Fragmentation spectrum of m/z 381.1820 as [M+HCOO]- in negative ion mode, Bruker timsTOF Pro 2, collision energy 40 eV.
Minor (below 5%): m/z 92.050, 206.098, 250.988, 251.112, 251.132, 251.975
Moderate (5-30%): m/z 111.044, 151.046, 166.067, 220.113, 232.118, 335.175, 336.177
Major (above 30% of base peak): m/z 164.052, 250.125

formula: C18H25FN2O3
groups: amide; alcohol; methoxy; tertiary amine; benzene ring; piperidine; aryl fluoride
smiles: COc1ccc(CN2CCC(C(O)C(=O)NC3CC3)CC2)cc1F
name: N-cyclopropyl-2-{1-[(3-fluoro-4-methoxyphenyl)methyl]piperidin-4-yl}-2-hydroxyacetamide
